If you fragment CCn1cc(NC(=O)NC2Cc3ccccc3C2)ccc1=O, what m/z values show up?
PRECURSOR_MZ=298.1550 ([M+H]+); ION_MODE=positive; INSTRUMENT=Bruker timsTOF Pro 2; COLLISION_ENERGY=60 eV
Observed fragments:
(81.044, 4) "C4H5N2+"
(91.030, 21) "C5H3N2+"
(93.045, 7) "C5H5N2+"
(93.060, 4)
(112.062, 4)
(119.025, 100) "C6H3N2O+"
(137.035, 45) "C6H5N2O2+"
(165.070, 7)
